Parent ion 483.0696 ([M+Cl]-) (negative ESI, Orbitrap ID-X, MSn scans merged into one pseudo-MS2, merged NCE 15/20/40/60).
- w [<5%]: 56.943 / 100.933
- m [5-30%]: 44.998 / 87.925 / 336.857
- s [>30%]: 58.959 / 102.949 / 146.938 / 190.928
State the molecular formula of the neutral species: C21H20O11
Fragment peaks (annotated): 44.998 CHO2-
Assign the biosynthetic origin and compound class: Shikimates and Phenylpropanoids; Flavonoids
Structural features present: phenol; alcohol; glycoside; benzene ring
Compound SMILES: c1(OC2OC(CO)C(O)C(O)C2O)ccc(-c2cc(=O)c3c(O)cc(O)cc3o2)cc1O
Proposed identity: luteolin-4'-o-glucoside
From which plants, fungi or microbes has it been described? Punica granatum, Pseudognaphalium affine, Phillyrea latifolia, among others
